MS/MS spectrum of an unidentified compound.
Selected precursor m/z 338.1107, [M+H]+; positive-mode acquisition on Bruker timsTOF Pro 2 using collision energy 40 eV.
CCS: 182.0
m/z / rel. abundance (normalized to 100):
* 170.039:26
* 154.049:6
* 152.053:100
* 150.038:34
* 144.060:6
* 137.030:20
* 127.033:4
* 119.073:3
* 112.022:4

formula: C14H19N5OS2
smiles: CCCc1nnc(NC(=O)NC(c2ncc(C)s2)C2CC2)s1
